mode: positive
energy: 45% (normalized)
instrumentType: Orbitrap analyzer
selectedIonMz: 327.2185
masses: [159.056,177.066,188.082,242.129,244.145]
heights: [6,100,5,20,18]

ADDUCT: [M+H]+
FORMULA: C19H26N4O
SMILES: Cc1ccn2cc(C(=O)N3CCC(N4CCCCC4)CC3)nc2c1
